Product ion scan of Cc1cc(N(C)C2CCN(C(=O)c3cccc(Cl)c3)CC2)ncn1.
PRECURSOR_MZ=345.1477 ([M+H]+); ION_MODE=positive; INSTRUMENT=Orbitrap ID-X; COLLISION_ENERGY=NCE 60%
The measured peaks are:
BIG PEAKS (> 30 %)	138.9941, 124.0865
MID-SIZE PEAKS (5–30 %)	80.0491
SMALL PEAKS (≤ 5 %)	129.0097, 222.0678, 152.0256
